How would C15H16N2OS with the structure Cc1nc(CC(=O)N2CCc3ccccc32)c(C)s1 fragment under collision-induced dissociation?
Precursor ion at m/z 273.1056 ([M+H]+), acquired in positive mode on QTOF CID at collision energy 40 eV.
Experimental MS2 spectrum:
- strong (>30%): 85.0116; 126.0383 [C6H8NS+]
- medium (5-30%): 120.0820 [C8H10N+]; 154.0334 [C7H8NOS+]
- weak (<5%): 118.0661 [C8H8N+]; 146.0611 [C9H8NO+]
